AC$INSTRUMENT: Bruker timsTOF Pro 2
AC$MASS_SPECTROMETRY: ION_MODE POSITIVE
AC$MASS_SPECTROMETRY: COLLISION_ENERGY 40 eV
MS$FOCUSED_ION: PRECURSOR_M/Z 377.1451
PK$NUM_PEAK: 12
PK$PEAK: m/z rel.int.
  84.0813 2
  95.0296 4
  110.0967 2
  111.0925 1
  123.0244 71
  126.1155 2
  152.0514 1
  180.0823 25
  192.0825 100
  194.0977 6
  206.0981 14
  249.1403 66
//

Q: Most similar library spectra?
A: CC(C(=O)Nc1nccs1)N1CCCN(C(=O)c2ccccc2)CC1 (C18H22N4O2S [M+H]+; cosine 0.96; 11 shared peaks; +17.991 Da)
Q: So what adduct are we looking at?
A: [M+H]+
Q: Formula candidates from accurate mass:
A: C13H24F3N2O5P (+0.9 ppm), C18H21FN4O2S (+2.4 ppm), C10H25FN6O4S2 (+4.1 ppm), C12H26ClFN4O4S (+8.2 ppm); 114 CHNOPSFCl formulas within 10 ppm
Q: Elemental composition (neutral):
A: C18H21FN4O2S
Q: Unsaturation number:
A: 10
Q: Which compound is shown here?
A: 2-[4-(4-fluorobenzoyl)-1,4-diazepan-1-yl]-N-(1,3-thiazol-2-yl)propanamide
Q: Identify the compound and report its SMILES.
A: CC(C(=O)Nc1nccs1)N1CCCN(C(=O)c2ccc(F)cc2)CC1
